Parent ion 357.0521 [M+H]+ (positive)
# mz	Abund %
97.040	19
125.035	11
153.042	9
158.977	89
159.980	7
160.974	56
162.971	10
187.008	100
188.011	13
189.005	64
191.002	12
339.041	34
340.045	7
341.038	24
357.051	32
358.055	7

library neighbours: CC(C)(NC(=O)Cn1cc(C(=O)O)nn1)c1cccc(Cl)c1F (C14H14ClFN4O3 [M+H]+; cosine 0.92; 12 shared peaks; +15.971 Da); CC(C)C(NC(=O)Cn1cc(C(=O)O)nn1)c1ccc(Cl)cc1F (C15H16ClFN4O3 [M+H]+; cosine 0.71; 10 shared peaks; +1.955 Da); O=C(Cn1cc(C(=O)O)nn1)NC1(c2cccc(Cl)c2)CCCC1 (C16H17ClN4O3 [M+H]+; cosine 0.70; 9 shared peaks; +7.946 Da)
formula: C14H14Cl2N4O3
smiles: CC(C)(NC(=O)Cn1cc(C(=O)O)nn1)c1ccc(Cl)c(Cl)c1
instrument: Bruker timsTOF Pro 2
collision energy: stepped 20/40/60 eV
ccs: 182.2
